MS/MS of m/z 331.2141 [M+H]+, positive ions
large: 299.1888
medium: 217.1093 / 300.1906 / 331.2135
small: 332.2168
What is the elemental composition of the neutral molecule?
C18H26N4O2
Ion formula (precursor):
C18H27N4O2+
Which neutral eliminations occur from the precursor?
CH4O (methanol) to 299.1888
Best-matching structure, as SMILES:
CCC(CC)(CNc1ccc(-c2nc(C)c(C)c(=O)[nH]2)cn1)OC
Name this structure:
2-{6-[(2-ethyl-2-methoxybutyl)amino]pyridin-3-yl}-5,6-dimethyl-3,4-dihydropyrimidin-4-one
MS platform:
Bruker timsTOF Pro 2
CE:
20 eV
CCS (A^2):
185.7
